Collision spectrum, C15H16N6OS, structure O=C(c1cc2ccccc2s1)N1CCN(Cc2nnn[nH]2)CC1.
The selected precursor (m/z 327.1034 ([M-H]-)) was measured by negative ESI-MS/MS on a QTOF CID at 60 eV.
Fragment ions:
133.0121=100.0
147.0277=9.0
159.0265=2.3
Collision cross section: 186.0
